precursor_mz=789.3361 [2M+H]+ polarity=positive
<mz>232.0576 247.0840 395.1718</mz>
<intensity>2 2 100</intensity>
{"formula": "C21H22N4O4", "precursor_ion": "C42H45N8O8+", "smiles": "COc1ccc(-c2nnc(NC(=O)C3Cc4cc(C)c(C)cc4O3)[nH]2)c(OC)c1", "instrument": "Bruker timsTOF Pro 2", "collision_energy": "40 eV", "ccs": "276.7"}
